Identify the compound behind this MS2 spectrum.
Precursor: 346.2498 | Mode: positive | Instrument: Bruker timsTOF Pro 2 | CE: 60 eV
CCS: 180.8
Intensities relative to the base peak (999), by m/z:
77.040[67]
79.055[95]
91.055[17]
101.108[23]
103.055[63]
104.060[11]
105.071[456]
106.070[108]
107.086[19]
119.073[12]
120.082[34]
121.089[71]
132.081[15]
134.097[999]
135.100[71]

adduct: [M+H]+
neutral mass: 345.2416
fragments: 134.097 C9H12N+; 121.089 C8H11N+; 120.082 C8H10N+; 105.071 C8H9+; 103.055 C8H7+; 77.040 C6H5+
diagnostic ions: 77.040 = phenyl
formula: C20H31N3O2
name: 1-(4-{2-[(2,6-dimethylphenyl)amino]acetyl}-1,4-diazepan-1-yl)-2,2-dimethylpropan-1-one
smiles: Cc1cccc(C)c1NCC(=O)N1CCCN(C(=O)C(C)(C)C)CC1
